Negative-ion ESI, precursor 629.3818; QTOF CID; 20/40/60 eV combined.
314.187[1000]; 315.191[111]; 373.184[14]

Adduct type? [2M-H]-
Proposed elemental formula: C18H25N3O2
Annotated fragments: 314.187 C18H24N3O2-
IHD? 8
